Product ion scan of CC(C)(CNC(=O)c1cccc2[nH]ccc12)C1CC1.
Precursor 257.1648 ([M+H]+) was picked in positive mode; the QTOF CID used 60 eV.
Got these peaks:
# INTENSE (over 30%)
116.050
# MODERATE (5 to 30%)
89.039 91.054 144.045
# FAINT (up to 5%)
118.066
CCS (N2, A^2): 159.4
